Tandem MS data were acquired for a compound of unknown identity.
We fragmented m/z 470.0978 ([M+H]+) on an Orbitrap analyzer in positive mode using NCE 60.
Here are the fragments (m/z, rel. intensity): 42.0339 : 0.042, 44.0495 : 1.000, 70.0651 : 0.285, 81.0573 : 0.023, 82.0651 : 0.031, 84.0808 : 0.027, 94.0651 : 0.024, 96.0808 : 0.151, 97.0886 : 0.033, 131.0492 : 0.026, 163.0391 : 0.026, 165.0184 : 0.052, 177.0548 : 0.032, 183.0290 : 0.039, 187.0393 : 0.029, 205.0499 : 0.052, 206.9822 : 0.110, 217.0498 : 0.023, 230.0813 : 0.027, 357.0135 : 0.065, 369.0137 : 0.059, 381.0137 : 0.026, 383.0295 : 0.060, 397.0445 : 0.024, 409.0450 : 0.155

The [M+H]+ assignment implies a neutral mass of 470.0978 - 1.0073 = 469.0905 Da.
Q: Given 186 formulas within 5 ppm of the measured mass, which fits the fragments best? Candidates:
C21H19F4N3OS2 -0.1 ppm, 100%
C22H19ClF3NO5 +0.3 ppm, 100%
C13H15F4N9O4S +0.3 ppm, 100%
C17H19N5O9S +0.4 ppm, 100%
C20H16ClN7O5 +0.8 ppm, 100%
Coverage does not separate C22H19ClF3NO5 from C17H19N5O9S; the formula is C22H19ClF3NO5 (+0.3 ppm, RDBE 12).
Top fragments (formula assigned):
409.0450 C20H13ClF3O4+, loss of C2H7NO
383.0295 C18H11ClF3O4+, loss of C4H9NO
369.0137 C17H9ClF3O4+, loss of C5H11NO
357.0135 C16H9ClF3O4+, loss of C6H11NO
96.0808 C6H10N+, loss of C16H10ClF3O5
70.0651 C4H8N+, loss of C18H12ClF3O5; pyrrolinium (proline/pyrrolidine immonium)
44.0495 C2H6N+, loss of C20H14ClF3O5
Compound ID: Voruciclib; molecular formula C22H19ClF3NO5; SMILES CN1CCC(c2c(O)cc(O)c3c(=O)cc(-c4ccc(C(F)(F)F)cc4Cl)oc23)C1CO
